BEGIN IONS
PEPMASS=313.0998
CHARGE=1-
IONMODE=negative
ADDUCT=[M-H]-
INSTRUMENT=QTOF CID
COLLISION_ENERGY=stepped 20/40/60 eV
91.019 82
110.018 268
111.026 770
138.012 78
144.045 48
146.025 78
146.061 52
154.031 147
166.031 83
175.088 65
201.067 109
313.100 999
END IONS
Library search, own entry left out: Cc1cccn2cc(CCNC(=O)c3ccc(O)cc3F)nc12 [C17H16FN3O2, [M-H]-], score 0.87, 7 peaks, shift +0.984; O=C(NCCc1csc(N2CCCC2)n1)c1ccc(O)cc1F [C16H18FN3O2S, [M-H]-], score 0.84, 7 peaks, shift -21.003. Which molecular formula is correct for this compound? C17H15FN2O3. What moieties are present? amide; lactam; phenol; benzene ring; aryl fluoride. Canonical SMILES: O=C1CC(CNC(=O)c2ccc(O)cc2F)c2ccccc2N1.
